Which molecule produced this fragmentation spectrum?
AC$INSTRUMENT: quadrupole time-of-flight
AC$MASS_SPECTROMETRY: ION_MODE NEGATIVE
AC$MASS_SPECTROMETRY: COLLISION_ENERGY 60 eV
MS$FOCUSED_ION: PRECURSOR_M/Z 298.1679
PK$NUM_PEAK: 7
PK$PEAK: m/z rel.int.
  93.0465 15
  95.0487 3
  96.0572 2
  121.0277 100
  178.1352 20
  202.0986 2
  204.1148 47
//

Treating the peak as [M-H]- leaves a neutral of 298.1679 + 1.0073 = 299.1752 Da.
17 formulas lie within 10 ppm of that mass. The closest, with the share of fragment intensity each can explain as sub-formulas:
C16H21N5O +1.9 ppm, 100%
C13H22FN5O2 -1.9 ppm, 99%
C14H26N3O2P -3.6 ppm, 99%
The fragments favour C16H21N5O (+1.9 ppm; RDBE 9).
Annotated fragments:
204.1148 C11H14N3O-, loss of C5H6N2
178.1352 C10H16N3-, loss of C6H4N2O
121.0277 C5H3N3O-, loss of C11H17N2
93.0465 C5H5N2-, loss of C11H15N3O
Cleaved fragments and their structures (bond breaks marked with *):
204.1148 *C(=O)Nc1cc(CC2CCCCC2)n[nH]1
178.1352 *Nc1cc(CC2CCCCC2)n[nH]1
121.0277 *Cc1cc(NC(*)=O)[nH]n1
93.0465 *Nc1cccnc1
Solution: 3-[3-(cyclohexylmethyl)-1H-pyrazol-5-yl]-1-(pyridin-3-yl)urea (C16H21N5O), SMILES O=C(Nc1cccnc1)Nc1cc(CC2CCCCC2)n[nH]1.
